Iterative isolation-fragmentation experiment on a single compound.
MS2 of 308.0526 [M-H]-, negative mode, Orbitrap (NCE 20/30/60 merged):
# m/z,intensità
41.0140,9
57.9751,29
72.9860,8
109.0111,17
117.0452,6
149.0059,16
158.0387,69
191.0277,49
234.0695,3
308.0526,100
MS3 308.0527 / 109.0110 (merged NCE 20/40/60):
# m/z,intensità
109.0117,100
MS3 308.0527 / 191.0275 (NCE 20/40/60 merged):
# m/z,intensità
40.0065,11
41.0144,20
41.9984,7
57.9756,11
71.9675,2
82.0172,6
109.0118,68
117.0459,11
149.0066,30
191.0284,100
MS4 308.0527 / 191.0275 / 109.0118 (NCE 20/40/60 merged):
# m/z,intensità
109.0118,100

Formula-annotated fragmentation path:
C13H14N3O2S2-, minus C7H9N3O2S gives C6H5S-
FORMULA: C13H15N3O2S2
SMILES: CCOCc1nnc(NC(=O)CSc2ccccc2)s1
